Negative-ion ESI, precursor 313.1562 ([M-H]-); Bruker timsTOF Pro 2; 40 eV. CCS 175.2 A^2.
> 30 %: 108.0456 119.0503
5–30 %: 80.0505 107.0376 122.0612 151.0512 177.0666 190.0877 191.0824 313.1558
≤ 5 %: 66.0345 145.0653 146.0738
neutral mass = 314.1630
fragments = 191.0824 C10H11N2O2-; 119.0503 C8H7O-; 108.0456 C6H6NO-
formula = C18H22N2O3
rdbe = 9
smiles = COc1ccc(CCC(C)NC(=O)c2cc(C)nc(O)c2)cc1
